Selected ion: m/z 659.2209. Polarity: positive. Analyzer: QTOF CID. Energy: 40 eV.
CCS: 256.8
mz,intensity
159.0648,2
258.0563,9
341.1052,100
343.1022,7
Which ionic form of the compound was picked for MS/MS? [2M+Na]+. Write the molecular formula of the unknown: C15H18N4O2S.
